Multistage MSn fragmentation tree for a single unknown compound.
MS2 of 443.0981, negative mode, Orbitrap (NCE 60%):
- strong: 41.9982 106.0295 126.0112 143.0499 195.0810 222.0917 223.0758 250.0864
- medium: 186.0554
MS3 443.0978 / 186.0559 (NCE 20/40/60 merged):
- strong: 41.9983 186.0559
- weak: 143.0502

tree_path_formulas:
C23H18ClF2N2O3-, minus C12H10ClF2NO gives C11H8NO2-
ADDUCT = [M-H]-
FORMULA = C23H19ClF2N2O3
SMILES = O=C(Nc1ccc(Cl)cc1)C1CN(C(=O)c2cccc(-c3ccco3)c2)CC(F)(F)C1
